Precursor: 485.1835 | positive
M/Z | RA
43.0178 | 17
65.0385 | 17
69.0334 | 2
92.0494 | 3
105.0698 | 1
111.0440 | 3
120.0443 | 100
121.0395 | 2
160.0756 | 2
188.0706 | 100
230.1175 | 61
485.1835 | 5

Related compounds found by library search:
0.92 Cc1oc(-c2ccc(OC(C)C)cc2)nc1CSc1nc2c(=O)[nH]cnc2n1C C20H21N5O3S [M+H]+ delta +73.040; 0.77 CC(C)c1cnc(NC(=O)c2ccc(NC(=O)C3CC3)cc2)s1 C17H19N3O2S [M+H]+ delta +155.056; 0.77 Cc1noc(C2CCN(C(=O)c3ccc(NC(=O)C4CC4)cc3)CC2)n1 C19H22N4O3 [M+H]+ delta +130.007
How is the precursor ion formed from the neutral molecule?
[M+H]+
Q: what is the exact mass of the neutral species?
484.1747
Candidate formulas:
C19H31ClF6N2OS (+2.6 ppm), C27H24N4O5 (+3.2 ppm), C12H35Cl2N10O2PS (-3.6 ppm); 168 CHNOPSFCl formulas within 5 ppm
Predicted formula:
C27H24N4O5
Index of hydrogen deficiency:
18
Annotation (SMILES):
Cc1oc(-c2ccc(OC(C)C)cc2)nc1Cn1ccn2nc(-c3ccc4c(c3)OCO4)cc2c1=O
Instrument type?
Orbitrap ID-X, MSn scans merged into one pseudo-MS2
Which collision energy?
NCE 20/30/40/60 merged
